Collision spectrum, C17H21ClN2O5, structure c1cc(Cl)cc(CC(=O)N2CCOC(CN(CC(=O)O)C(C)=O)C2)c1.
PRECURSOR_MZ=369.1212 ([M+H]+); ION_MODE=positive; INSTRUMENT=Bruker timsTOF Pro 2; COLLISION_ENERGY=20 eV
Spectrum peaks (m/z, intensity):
strong (>30%): 327.1112 [C15H20ClN2O4+] 369.1213 [C17H22ClN2O5+]
medium (5-30%): 114.0552 [C5H8NO2+] 217.1187 [C9H17N2O4+] 281.1053 [C14H18ClN2O2+] 351.1111 [C17H20ClN2O4+]
CCS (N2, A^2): 181.4
